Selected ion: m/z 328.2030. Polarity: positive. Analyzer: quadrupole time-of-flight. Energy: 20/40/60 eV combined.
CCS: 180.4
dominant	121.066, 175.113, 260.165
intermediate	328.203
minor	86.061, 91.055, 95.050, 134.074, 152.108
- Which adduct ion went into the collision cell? [M+H]+
- State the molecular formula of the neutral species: C19H25N3O2
- Please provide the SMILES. COc1ccc(C2(C(=O)NCCCn3ccnc3)CCCC2)cc1
